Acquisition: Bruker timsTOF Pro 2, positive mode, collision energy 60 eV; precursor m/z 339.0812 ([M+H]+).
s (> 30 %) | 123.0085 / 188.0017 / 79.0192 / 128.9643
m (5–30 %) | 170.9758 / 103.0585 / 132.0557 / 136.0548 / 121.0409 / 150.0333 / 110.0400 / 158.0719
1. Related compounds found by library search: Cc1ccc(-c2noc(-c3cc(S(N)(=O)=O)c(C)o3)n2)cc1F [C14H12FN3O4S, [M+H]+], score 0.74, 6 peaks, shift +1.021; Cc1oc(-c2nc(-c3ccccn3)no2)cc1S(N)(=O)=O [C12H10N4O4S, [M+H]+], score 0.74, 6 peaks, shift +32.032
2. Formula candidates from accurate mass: C15H21ClF2S2 (-0.6 ppm), C15H15FN2O4S (+0.8 ppm), C15H10N6O4 (-7.2 ppm), C14H18Cl2F2N2O (-7.4 ppm); 105 CHNOPSFCl formulas within 10 ppm
3. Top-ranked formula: C15H15FN2O4S
4. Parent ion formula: C15H16FN2O4S+
5. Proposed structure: Cc1oc(C(=O)Nc2ccc(C3CC3)c(F)c2)cc1S(N)(=O)=O
6. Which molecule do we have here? N-(4-cyclopropyl-3-fluorophenyl)-5-methyl-4-sulfamoylfuran-2-carboxamide
